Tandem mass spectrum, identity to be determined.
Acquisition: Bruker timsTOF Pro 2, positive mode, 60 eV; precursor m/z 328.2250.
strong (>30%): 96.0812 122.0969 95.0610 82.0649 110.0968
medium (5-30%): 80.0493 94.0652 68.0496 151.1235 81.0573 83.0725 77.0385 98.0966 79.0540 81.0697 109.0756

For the [M+H]+ case the neutral comes to 328.2250 - 1.0073 = 327.2177 Da.
Filtering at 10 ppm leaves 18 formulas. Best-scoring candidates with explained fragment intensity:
C17H25N7 +1.8 ppm, 100%
C16H30ClN5 -3.8 ppm, 100%
C16H29N3O4 +5.9 ppm, 100%
C14H29N7S -8.5 ppm, 100%
Rather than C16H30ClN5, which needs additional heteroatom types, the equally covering C17H25N7 is selected (+1.8 ppm, RDBE 9).
Given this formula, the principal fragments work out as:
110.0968 C7H12N+, loss of C10H14N6
96.0812 C6H10N+, loss of C11H16N6
95.0610 C5H7N2+, loss of C12H19N5
94.0652 C6H8N+, loss of C11H18N6
82.0649 C5H8N+, loss of C12H18N6
80.0493 C5H6N+, loss of C12H20N6
68.0496 C4H6N+, loss of C13H20N6
The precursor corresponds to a C17H25N7 species with structure c1cn(CC2CCCCN2Cc2nnc(C3CC3)n2C2CC2)nn1.
